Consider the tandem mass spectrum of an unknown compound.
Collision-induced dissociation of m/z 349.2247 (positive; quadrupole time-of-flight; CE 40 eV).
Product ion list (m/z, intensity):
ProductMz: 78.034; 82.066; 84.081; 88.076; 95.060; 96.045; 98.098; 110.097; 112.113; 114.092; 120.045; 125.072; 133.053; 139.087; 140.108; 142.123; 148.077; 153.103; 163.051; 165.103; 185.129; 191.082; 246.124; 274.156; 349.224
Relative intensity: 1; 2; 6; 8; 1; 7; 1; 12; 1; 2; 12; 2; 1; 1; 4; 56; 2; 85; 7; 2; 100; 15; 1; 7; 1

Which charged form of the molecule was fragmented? [M+H]+. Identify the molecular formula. C18H28N4O3. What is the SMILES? COCCN1CCC(NC(=O)N2CCC(Oc3cccnc3)C2)CC1.
